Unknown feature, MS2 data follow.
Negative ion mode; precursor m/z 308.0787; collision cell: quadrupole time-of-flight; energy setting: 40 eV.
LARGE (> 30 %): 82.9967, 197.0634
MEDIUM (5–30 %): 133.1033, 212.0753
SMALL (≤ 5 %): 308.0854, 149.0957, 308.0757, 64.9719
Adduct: [M-H]-
Precursor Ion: C15H18NO2S2-
Fragments: 212.0753 C10H14NO2S-; 197.0634 C10H13O2S-; 133.1033 C10H13-; 82.9967 C4H3S-
Formula: C15H19NO2S2
Rdbe: 7
Groups: sulfonamide, benzene ring, thiophene
Smiles: CC(C)(C)c1ccc(S(=O)(=O)NCc2cccs2)cc1
